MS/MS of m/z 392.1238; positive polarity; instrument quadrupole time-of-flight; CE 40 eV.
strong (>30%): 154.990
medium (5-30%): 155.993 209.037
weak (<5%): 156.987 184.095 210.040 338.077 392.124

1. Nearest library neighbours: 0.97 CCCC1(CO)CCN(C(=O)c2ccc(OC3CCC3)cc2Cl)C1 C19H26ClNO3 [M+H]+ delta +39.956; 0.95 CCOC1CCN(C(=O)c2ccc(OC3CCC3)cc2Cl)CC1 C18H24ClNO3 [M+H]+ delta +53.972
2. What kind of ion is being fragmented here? [M+H]+
3. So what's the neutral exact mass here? 391.1162
4. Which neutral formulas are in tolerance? C18H21ClF3NO3 (+0.8 ppm), C11H27Cl2N7S2 (+4.8 ppm), C17H27ClNO3PS (+7.0 ppm), C15H25ClF3NO3S (-7.8 ppm); 139 CHNOPSFCl formulas within 10 ppm
5. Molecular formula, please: C18H21ClF3NO3
6. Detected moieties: amide; alcohol; benzene ring; trifluoromethyl; aryl chloride
7. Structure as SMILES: O=C(c1ccc(OC2CCC2)cc1Cl)N1CCCC(O)(C(F)(F)F)CC1
